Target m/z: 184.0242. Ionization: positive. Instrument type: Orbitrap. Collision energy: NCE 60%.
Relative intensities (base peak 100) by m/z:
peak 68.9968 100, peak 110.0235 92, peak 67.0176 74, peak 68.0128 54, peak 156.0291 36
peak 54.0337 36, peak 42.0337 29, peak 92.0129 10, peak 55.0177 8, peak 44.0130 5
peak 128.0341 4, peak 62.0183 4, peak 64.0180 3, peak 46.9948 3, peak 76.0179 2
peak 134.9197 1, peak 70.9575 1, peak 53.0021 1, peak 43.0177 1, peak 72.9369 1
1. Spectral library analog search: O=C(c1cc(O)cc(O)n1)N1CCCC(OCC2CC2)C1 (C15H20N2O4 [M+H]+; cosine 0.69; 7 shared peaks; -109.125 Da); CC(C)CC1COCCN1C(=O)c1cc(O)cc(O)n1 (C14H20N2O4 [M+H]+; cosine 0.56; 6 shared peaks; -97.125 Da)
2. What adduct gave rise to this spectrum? [M+H]+
3. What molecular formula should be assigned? C7H5NO5
4. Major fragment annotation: 156.0291 C6H6NO4+; 110.0235 C5H4NO2+; 92.0129 C5H2NO+
5. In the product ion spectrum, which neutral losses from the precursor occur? CO (carbon monoxide) to 156.0291
6. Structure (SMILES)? O=C(O)c1cc(=O)cc(C(=O)O)[nH]1
7. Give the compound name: Chelidamic acid
